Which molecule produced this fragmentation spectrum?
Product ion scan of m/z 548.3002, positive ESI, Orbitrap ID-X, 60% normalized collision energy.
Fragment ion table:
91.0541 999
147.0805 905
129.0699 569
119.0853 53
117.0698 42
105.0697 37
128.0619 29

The [M+NH4]+ assignment implies a neutral mass of 548.3002 - 18.0338 = 530.2664 Da.
Only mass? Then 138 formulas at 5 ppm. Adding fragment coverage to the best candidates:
C23H36F2N6O6 -0.1 ppm, 100%
C25H42N2O8S +0.4 ppm, 100%
C31H40F2O3S -0.5 ppm, 100%
C33H38O6 -0.9 ppm, 100%
Coverage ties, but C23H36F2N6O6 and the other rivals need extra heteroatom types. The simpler C33H38O6 is right (-0.9 ppm; RDBE 15).
Interpretation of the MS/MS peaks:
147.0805 C10H11O+, loss of C23H31NO5
129.0699 C10H9+, loss of C23H33NO6
119.0853 C9H11+, loss of C24H31NO6
117.0698 C9H9+, loss of C24H33NO6
91.0541 C7H7+, loss of C26H35NO6; benzyl/tropylium
Which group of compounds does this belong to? Triradylcglycerols
Compound: Glycerol phenylbutyrate. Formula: C33H38O6. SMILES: O=C(CCCc1ccccc1)OCC(COC(=O)CCCc1ccccc1)OC(=O)CCCc1ccccc1.
